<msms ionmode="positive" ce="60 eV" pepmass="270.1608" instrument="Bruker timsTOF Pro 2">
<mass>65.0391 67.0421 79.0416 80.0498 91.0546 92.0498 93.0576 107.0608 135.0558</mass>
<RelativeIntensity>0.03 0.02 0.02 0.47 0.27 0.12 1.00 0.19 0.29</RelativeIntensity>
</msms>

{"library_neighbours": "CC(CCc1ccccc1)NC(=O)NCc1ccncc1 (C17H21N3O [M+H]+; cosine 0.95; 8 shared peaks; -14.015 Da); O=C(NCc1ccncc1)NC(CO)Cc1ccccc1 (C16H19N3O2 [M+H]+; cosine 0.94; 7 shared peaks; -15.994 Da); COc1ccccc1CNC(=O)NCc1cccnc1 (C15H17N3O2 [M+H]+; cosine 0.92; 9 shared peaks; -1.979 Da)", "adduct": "[M+H]+", "formula": "C16H19N3O", "smiles": "O=C(NCCCc1ccccc1)NCc1ccncc1"}
